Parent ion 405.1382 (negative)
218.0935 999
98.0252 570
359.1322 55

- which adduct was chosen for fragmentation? [M+HCOO]-
- Possible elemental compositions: C18H18F2N4O2 (+0.6 ppm), C11H15F3N10O (+4.9 ppm), C24H16N4 (+6.9 ppm); 85 CHNOPSFCl formulas within 10 ppm
- Which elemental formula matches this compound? C18H18F2N4O2
- Which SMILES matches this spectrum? O=C(NC1CCc2[nH]ncc2C1)C1CC(=O)N(c2ccc(F)cc2F)C1
- Instrument: Bruker timsTOF Pro 2
- CE: stepped 20/40/60 eV
- CCS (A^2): 196.2
